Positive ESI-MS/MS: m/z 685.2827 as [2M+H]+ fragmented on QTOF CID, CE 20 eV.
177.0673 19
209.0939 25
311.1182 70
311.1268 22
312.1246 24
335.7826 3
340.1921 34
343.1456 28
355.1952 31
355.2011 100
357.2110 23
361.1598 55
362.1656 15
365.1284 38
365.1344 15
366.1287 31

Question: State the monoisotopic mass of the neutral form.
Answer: 342.1380
Question: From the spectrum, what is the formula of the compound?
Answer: C19H19FN2O3
Question: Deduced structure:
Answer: COCc1cccc(NC(=O)C(=O)NC2CCc3ccc(F)cc32)c1
Question: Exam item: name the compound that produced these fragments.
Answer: N-(6-fluoro-2,3-dihydro-1H-inden-1-yl)-N'-[3-(methoxymethyl)phenyl]ethanediamide
